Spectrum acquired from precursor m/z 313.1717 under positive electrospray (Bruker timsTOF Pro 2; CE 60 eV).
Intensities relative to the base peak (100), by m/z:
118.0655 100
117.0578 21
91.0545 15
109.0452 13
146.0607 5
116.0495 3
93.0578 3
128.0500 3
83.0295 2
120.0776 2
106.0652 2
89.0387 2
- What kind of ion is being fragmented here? [M+H]+
- State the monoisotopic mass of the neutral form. 312.1638
- Ion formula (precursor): C19H22FN2O+
- What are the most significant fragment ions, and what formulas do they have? 146.0607 C9H8NO+; 118.0655 C8H8N+; 117.0578 C8H7N+; 116.0495 C8H6N+; 109.0452 C7H6F+; 91.0545 C7H7+
- What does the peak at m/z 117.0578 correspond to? C8H7N+
- Loss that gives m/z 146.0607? C10H14FN
- Which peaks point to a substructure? 109.0452 = fluorobenzyl
- Molecular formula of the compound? C19H21FN2O
- What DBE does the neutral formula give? 10
- What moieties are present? amide, benzene ring, pyridine, aryl fluoride
- Proposed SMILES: CC(C)(CNC(=O)C1CC1c1cccnc1)c1cccc(F)c1
